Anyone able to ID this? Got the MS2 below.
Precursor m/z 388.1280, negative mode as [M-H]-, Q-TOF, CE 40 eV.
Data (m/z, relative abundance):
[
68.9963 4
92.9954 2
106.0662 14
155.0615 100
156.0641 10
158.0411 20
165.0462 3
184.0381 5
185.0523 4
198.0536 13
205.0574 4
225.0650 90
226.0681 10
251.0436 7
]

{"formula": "C20H18F3N3O2", "smiles": "CCOc1ccc(NC(=O)c2cnn(-c3ccccc3C)c2C(F)(F)F)cc1"}
